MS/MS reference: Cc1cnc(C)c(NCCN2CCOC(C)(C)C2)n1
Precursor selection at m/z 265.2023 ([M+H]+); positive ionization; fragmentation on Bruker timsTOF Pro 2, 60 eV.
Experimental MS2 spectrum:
big peaks (over 30%): 150.103 [C8H12N3+]	107.061 [C6H7N2+]	80.050 [C5H6N+]
mid-size peaks (5 to 30%): 123.092 [C7H11N2+]
small peaks (up to 5%): 109.077 [C6H9N2+]	66.034 [C4H4N+]
